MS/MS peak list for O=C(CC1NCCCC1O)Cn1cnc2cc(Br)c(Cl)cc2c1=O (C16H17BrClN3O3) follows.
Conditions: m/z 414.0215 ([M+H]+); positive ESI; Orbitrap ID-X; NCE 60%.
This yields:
Peak m/z, Intensity [%]
55.018, 2
55.054, 3
67.041, 2
80.049, 2
82.065, 16
91.054, 3
93.070, 2
95.049, 9
100.076, 100
110.060, 2
110.096, 17
120.081, 35
121.065, 38
138.091, 21
240.917, 4
258.928, 4
